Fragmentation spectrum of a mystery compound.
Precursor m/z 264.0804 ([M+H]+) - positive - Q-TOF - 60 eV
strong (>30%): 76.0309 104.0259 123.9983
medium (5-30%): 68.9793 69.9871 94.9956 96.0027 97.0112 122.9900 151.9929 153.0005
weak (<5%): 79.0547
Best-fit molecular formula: C12H13N3O2S
Which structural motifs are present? amide, benzene ring, pyrazole
Report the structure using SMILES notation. Cc1n[nH]cc1NC(=O)c1ccc(S(C)=O)cc1
